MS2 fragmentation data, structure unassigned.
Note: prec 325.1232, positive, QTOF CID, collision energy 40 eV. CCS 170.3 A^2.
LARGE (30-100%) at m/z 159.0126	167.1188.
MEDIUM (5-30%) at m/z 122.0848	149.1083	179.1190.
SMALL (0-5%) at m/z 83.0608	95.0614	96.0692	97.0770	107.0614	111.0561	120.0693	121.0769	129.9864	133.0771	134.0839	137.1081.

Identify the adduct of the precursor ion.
[M+H]+
Which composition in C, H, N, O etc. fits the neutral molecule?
C15H18ClFN4O
Structural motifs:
pyridine; imidazole; aryl fluoride; aryl chloride
Putative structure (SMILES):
Cn1ccnc1C1OCCCC1CNc1ncc(Cl)cc1F
What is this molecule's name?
5-chloro-3-fluoro-N-{[(2R,3S)-2-(1-methyl-1H-imidazol-2-yl)oxan-3-yl]methyl}pyridin-2-amine
